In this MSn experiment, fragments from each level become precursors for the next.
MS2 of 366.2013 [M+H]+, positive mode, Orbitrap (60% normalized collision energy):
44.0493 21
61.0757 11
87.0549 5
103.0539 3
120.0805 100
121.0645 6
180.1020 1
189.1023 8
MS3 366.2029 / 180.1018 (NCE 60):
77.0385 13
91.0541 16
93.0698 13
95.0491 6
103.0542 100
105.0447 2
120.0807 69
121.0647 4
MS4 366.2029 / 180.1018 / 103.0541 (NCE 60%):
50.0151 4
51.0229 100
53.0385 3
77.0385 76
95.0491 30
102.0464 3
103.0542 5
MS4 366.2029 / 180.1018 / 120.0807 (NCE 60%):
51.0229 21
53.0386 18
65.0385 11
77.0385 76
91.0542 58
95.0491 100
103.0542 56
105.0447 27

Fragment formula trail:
C18H28N3O5+, minus C8H14N2O3 gives C10H14NO2+, minus C2H7NO2 gives C8H7+
C18H28N3O5+, minus C8H14N2O3 gives C10H14NO2+, minus C2H4O2 gives C8H10N+
{"formula": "C18H27N3O5", "smiles": "COC(=O)C(Cc1ccccc1)NC(=O)NCCNC(=O)OC(C)(C)C"}
